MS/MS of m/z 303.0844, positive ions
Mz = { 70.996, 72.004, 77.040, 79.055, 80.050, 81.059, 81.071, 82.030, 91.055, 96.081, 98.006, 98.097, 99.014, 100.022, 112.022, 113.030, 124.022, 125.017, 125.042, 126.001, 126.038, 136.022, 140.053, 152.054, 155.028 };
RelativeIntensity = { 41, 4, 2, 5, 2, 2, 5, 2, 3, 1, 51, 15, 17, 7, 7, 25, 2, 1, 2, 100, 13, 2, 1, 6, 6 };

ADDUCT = [M+H]+
FORMULA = C12H18N2O3S2
RDBE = 5
GROUPS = amide; sulfone; thiazole
SMILES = Cc1ncsc1C(=O)N1CCCCC(S(C)(=O)=O)C1
INSTRUMENT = Bruker timsTOF Pro 2
COLLISION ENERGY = 60 eV
CCS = 161.1
